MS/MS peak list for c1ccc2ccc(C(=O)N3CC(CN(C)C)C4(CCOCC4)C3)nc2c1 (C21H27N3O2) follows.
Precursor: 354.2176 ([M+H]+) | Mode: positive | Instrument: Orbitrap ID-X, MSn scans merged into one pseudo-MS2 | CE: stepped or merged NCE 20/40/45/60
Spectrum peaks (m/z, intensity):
51.0229 49
58.0648 388
75.0228 87
95.0490 40
128.0493 267
129.0446 75
146.0598 624
174.0549 107
185.0707 68
225.1597 160
309.1598 123
354.2172 999
